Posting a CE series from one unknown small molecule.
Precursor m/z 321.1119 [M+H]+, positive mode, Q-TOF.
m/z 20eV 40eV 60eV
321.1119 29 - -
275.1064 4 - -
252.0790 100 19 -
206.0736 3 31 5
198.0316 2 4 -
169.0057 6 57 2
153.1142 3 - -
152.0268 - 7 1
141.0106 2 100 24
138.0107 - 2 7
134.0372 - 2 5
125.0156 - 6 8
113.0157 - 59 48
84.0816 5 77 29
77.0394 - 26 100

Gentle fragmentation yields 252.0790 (C13H15ClNO2+) as the main ion, while stronger fragmentation makes 77.0394 (C6H5+) the main ion.
FORMULA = C15H17ClN4O2
SMILES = c1ccc(C(C(=O)O)N2CCCC(n3cncn3)C2)cc1Cl
